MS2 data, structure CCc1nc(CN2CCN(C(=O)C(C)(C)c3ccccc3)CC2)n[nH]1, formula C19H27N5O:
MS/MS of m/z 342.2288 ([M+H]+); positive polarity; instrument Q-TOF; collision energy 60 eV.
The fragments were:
abundant [above 30% of base peak]: m/z 91.0547
less abundant [5-30%]: m/z 99.0925 [C5H11N2+]; 119.0863 [C9H11+]
low abundance [below 5%]: m/z 79.0546 [C6H7+]; 84.0683 [C4H8N2+]
CCS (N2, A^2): 188.1
